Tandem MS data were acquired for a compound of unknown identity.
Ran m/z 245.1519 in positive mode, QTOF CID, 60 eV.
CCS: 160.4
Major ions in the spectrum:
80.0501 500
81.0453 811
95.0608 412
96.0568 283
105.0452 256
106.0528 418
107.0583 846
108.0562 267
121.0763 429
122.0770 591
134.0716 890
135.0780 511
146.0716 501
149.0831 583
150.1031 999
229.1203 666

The [M+H]+ assignment implies a neutral mass of 245.1519 - 1.0073 = 244.1446 Da.
9 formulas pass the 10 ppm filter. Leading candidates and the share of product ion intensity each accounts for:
C9H17FN6O -0.7 ppm, 53%
C11H21ClN4 -3.5 ppm, 22%
C12H16N6 +4.0 ppm, 78%
C11H20N2O4 +9.5 ppm, 39%
C9H20N6S -9.8 ppm, 46%
Result: C12H16N6 explains the most MS/MS signal at +4.0 ppm, RDBE 8.
Working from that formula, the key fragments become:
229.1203 C11H13N6+, loss of CH4
150.1031 C8H12N3+, loss of C4H5N3
146.0716 C8H8N3+, loss of C4H9N3
135.0780 C7H9N3+, loss of C5H8N3
134.0716 C7H8N3+, loss of C5H9N3
121.0763 C7H9N2+, loss of C5H8N4
106.0528 C6H6N2+, loss of C6H11N4
95.0608 C5H7N2+, loss of C7H10N4
81.0453 C4H5N2+, loss of C8H12N4
Note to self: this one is CC(C)c1nccc(N2CCn3ncnc3C2)n1, C12H16N6.
